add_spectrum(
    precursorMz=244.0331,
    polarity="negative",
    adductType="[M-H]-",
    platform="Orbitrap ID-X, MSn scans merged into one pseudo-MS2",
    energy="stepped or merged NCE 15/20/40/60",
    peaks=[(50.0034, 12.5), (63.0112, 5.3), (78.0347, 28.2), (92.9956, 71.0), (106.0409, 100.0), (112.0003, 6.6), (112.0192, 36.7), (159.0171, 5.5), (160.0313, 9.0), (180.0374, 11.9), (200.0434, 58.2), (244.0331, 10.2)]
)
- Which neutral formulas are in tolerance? C7H17ClNO2PS (-1.0 ppm), C6H13ClFN3O2S (+1.1 ppm), C8H17Cl2NOS (-1.7 ppm), C9H6F3N3O2 (-3.4 ppm), C6H15NO5S2 (+4.9 ppm); 9 CHNOPSFCl formulas within 5 ppm
- Write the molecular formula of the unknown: C9H6F3N3O2
- Write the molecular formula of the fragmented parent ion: C9H5F3N3O2-
- Which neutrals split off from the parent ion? CO2 (carbon dioxide) to 200.0434
- Propose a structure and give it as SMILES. Cc1cc2nc(C(=O)O)cc(C(F)(F)F)n2n1
